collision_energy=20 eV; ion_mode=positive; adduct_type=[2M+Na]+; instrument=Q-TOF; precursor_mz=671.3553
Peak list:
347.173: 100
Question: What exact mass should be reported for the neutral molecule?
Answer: 324.1838
Question: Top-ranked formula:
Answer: C20H24N2O2
Question: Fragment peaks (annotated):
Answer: 347.173 C20H24N2NaO2+
